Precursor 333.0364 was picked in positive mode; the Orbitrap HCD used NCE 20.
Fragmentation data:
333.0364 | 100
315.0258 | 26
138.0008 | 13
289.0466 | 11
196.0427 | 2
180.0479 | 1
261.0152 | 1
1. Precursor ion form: [M+H]+
2. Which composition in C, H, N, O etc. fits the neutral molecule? C15H12N2O3S2
3. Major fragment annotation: 315.0258 C15H11N2O2S2+; 289.0466 C14H13N2OS2+; 138.0008 C6H4NOS+
4. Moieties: carboxylic acid; benzene ring; pyridine; thiazole
5. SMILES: CCOc1ccc2nc(Sc3ncccc3C(=O)O)sc2c1
